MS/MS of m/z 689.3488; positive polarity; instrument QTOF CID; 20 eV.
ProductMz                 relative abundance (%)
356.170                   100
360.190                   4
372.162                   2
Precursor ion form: [2M+Na]+. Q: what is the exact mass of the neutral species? 333.1801. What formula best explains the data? C16H23N5O3. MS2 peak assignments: 356.170 C16H23N5NaO3+. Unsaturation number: 8.
